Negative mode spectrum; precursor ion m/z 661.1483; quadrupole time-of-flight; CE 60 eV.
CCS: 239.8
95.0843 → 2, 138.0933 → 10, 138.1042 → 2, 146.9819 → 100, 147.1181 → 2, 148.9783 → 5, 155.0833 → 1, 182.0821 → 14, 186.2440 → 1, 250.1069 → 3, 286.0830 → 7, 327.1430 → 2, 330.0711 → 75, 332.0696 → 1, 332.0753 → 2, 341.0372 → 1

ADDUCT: [2M-H]-
FORMULA: C15H16ClF2NO3
FRAGMENTS: 330.0711 C15H15ClF2NO3-, 182.0821 C9H12NO3-, 146.9819 C6H2ClF2-
SMILES: O=C(O)CC1CCCN(C(=O)c2cc(F)c(F)cc2Cl)CC1
